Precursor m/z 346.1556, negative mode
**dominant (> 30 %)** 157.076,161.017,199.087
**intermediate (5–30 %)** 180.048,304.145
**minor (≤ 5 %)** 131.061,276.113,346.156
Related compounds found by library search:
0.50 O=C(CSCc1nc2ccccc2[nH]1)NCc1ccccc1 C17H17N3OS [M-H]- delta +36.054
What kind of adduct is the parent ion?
[M-H]-
Formula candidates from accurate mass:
C18H25ClF3N (+0.3 ppm), C21H21N3O2 (-1.4 ppm), C14H21N9S (-3.4 ppm), C15H26ClN3O4 (+4.9 ppm); 23 CHNOPSFCl formulas within 5 ppm
Which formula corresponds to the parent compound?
C21H21N3O2
Give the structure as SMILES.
CC(=O)Nc1cc(C(=O)NC(C)c2ccccc2)c2ccc(C)nc2c1
Molecule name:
7-ACETAMIDO-2-METHYL-N-(1-PHENYLETHYL)QUINOLINE-5-CARBOXAMIDE
Which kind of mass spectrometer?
Orbitrap ID-X
Energy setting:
NCE 45
